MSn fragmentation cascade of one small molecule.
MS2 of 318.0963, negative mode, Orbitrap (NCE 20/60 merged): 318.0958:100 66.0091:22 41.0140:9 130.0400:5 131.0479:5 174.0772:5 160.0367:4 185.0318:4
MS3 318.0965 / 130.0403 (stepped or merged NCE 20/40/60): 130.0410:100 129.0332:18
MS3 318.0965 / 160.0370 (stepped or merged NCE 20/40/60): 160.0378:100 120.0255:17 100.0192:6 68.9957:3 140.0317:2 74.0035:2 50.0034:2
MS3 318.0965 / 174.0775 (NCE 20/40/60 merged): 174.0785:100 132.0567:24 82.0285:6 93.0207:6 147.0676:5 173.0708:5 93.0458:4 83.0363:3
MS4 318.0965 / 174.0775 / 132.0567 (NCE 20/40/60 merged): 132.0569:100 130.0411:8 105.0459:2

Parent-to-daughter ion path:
C15H11F3N5-, minus C8H7F3N2 gives C7H4N3-
C15H11F3N5-, minus C8H6N4 gives C7H5F3N-
C15H11F3N5-, minus C7H3F3 gives C8H8N5-, minus CH2N2 gives C7H6N3-
Adduct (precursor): [M-H]-
Composition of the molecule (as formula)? C15H12F3N5
Top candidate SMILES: FC(F)(F)c1cccc(Nc2c3c(nc4ncnn24)CCC3)c1
What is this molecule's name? N-(3-(trifluoromethyl)phenyl)-6,7-dihydro-5H-cyclopenta(d)(1,2,4)triazolo(1,5-a)pyrimidin-8-amine
